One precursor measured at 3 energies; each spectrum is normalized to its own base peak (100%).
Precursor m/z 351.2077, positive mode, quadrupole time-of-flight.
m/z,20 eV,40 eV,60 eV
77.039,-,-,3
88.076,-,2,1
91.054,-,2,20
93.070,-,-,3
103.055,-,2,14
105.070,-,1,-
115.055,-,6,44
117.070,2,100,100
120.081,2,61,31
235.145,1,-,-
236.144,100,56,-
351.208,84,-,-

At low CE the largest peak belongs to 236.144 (C17H18N+); by high CE, 117.070 (C9H9+) is largest.
Precursor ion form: [M+H]+
Key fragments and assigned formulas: 236.144 C17H18N+; 120.081 C8H10N+; 117.070 C9H9+; 115.055 C9H7+; 103.055 C8H7+; 91.054 C7H7+
MolecularFormula: C22H26N2O2
Inferred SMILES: O=C(C(Cc1ccccc1)NC1Cc2ccccc2C1)N1CCOCC1
Record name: 2-[(2,3-dihydro-1H-inden-2-yl)amino]-1-(morpholin-4-yl)-3-phenylpropan-1-one
